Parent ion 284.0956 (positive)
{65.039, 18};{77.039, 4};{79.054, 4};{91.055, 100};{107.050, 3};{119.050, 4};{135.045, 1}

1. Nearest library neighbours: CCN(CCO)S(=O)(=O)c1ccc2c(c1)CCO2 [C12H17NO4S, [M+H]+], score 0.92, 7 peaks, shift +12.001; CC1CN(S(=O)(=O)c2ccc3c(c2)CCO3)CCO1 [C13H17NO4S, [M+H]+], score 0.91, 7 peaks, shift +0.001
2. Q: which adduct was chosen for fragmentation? [M+H]+
3. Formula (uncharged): C13H17NO4S
4. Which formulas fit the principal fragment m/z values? 119.050 C8H7O+; 91.055 C7H7+; 79.054 C6H7+; 77.039 C6H5+; 65.039 C5H5+
5. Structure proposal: C1C(OCC)CN1S(=O)(=O)c1cccc2c1OCC2
6. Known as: 1-(2,3-dihydro-1-benzofuran-7-sulfonyl)-3-ethoxyazetidine
7. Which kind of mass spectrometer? Bruker timsTOF Pro 2
8. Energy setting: 60 eV
9. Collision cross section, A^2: 159.8
